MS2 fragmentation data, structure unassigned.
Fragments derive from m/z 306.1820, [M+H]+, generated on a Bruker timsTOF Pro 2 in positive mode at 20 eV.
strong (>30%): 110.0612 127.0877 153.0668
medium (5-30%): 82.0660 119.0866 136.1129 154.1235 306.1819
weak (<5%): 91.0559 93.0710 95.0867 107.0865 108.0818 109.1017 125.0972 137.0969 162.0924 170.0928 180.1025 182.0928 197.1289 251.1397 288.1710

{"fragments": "154.1235 C9H16NO+; 153.0668 C7H9N2O2+; 137.0969 C9H13O+; 136.1129 C9H14N+; 127.0877 C6H11N2O+; 119.0866 C9H11+; 110.0612 C6H8NO+; 82.0660 C5H8N+", "formula": "C16H23N3O3", "groups": "urea", "smiles": "CCc1nc(CNC(=O)NCC23CC2COC32CCC2)co1"}
